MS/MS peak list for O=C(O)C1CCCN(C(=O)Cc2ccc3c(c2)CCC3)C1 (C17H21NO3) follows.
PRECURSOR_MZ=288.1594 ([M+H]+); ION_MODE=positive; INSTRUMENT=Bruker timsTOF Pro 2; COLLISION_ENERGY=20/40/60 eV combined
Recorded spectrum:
large (>30%): m/z 130.0865 [C6H12NO2+], 131.0860 [C10H11+], 288.1598 [C17H22NO3+]
medium (5-30%): m/z 84.0812 [C5H10N+], 91.0545 [C7H7+], 112.0763 [C6H10NO+], 115.0545 [C9H7+], 116.0624 [C9H8+], 129.0702 [C10H9+], 242.1543 [C16H20NO+], 270.1494 [C17H20NO2+]
small (<5%): m/z 128.0629 [C10H8+]
